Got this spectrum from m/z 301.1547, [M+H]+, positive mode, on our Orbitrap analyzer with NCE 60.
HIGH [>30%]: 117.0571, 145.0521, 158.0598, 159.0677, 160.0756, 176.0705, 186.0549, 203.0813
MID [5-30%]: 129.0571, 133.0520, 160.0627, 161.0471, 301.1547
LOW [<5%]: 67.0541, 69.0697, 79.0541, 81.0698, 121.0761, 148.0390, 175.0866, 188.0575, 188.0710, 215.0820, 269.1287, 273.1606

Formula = C17H20N2O3
Smiles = COc1ccc2nccc(C(=O)NCC3CCOCC3)c2c1
